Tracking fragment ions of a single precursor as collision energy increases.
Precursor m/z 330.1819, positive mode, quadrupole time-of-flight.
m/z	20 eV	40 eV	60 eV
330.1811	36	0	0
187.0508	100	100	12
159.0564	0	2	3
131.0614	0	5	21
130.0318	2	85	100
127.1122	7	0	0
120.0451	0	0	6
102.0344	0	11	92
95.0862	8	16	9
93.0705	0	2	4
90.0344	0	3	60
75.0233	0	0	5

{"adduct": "[M+H]+", "fragments": "187.0508 C10H7N2O2+; 131.0614 C8H7N2+; 102.0344 C7H4N+; 95.0862 C7H11+; 90.0344 C6H4N+", "formula": "C18H23N3O3", "smiles": "COC1(C)CC(NC(=O)c2ccccc2-c2nc(C)no2)C1(C)C", "name": "N-(3-methoxy-2,2,3-trimethylcyclobutyl)-2-(3-methyl-1,2,4-oxadiazol-5-yl)benzamide"}
